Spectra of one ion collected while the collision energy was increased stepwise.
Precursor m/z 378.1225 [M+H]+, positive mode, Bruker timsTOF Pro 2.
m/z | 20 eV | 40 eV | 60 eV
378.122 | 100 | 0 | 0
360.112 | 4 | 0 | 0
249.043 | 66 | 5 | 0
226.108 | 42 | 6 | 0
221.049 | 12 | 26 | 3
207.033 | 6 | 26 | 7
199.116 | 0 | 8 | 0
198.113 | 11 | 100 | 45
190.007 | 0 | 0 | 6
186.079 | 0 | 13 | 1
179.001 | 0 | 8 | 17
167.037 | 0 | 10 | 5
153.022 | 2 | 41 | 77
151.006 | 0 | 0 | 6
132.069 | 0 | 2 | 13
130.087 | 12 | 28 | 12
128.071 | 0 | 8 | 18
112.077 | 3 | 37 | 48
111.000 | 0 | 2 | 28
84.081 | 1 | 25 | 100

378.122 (C18H21ClN3O4+) dominates at low energy and 84.081 (C5H10N+) at high energy.
Question: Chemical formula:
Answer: C18H20ClN3O4
Question: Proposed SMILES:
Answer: O=C(O)C1CCCN(C(=O)CCCc2nc(-c3ccc(Cl)cc3)no2)C1
